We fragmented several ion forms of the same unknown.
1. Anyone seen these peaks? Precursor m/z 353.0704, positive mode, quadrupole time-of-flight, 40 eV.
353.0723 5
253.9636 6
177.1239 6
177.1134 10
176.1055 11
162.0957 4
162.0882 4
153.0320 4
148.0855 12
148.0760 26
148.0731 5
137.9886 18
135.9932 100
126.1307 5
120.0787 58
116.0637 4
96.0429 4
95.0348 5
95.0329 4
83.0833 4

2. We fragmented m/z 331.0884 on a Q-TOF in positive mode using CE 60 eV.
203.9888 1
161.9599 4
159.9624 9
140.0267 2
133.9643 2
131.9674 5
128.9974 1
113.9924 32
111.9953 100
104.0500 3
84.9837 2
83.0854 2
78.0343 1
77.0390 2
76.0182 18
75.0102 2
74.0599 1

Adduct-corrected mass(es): 330.0812 from 353.0704 as [M+Na]+; 330.0811 from 331.0884 as [M+H]+.
Formula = C14H19ClN2O3S
Fragments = from the [M+H]+ precursor, 159.9624 C5H3ClNOS+; 131.9674 C4H3ClNS+; 111.9953 C5H3ClN+; 76.0182 C5H2N+
Smiles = CC(C(=O)NC1CCCCC1)S(=O)(=O)c1ncccc1Cl
